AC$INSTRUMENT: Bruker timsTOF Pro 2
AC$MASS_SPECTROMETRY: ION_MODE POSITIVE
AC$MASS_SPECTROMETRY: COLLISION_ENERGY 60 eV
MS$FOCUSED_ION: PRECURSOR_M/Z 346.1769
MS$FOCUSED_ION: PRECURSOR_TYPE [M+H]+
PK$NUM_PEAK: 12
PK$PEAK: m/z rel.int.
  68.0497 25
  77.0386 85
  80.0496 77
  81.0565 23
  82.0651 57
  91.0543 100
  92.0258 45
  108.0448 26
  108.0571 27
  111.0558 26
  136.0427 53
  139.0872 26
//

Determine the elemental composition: C18H23N3O4. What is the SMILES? COc1ccc(OC(C)C(=O)N2CCCC(c3nc(C)no3)C2)cc1.
